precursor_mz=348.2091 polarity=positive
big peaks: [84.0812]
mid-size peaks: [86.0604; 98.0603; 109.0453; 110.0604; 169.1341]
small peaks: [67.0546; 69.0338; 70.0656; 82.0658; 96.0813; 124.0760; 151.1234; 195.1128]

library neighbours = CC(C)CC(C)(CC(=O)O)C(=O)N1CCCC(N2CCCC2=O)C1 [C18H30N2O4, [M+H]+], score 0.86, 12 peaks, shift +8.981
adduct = [M+H]+
formula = C19H26FN3O2
fragments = 109.0453 C7H6F+; 86.0604 C4H8NO+; 84.0812 C5H10N+
rdbe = 8
groups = lactam, urea, benzene ring, piperidine, aryl fluoride
smiles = CC(Cc1ccccc1F)NC(=O)N1CCCC(N2CCCC2=O)C1
instrument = Bruker timsTOF Pro 2
collision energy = 60 eV
ccs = 181.8
